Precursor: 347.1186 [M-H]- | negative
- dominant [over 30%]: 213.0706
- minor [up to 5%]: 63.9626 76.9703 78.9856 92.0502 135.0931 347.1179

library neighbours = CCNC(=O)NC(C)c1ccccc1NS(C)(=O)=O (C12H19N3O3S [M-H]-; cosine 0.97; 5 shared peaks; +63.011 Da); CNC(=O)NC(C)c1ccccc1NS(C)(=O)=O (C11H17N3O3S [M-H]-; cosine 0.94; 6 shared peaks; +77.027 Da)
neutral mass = 348.1256
formula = C16H20N4O3S
precursor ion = C16H19N4O3S-
smiles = CC(NC(=O)NCc1cccnc1)c1ccccc1NS(C)(=O)=O
instrument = Bruker timsTOF Pro 2
collision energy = stepped 20/40/60 eV
ccs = 178.9
